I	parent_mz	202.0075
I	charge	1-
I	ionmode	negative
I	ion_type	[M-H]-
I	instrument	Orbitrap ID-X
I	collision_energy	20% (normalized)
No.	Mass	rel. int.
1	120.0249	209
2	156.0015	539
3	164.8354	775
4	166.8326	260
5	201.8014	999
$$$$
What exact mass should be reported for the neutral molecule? 203.0149. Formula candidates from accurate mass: C7H7FNO3P (+0.1 ppm), C8H7ClFNO2 (-0.8 ppm), C6H3F2N3O3 (+2.6 ppm), C11H6ClNO (+4.9 ppm); 5 CHNOPSFCl formulas within 5 ppm. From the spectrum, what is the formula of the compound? C8H7ClFNO2. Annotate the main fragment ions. 156.0015 C7H4ClFN-, 120.0249 C7H3FN-. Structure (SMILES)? NC(C(=O)O)c1ccc(Cl)c(F)c1.
